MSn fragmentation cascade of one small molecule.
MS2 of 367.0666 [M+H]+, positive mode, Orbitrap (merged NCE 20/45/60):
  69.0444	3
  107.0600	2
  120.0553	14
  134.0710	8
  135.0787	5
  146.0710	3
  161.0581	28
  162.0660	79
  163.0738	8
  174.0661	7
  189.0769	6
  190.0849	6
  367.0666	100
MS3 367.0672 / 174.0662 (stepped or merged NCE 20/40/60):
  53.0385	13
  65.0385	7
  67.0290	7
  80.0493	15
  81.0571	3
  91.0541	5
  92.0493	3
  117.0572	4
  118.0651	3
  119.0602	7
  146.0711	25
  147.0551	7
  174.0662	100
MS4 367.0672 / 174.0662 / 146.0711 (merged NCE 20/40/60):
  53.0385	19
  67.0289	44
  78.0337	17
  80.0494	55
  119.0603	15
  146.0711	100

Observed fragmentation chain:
C15H13F2N4O3S+, minus C6H5F2NO2S gives C9H8N3O+, minus CO gives C8H8N3+
Formula	C15H12F2N4O3S
Smiles	O=c1c2c(nc3cc[nH]n13)CCN(S(=O)(=O)c1cc(F)cc(F)c1)C2
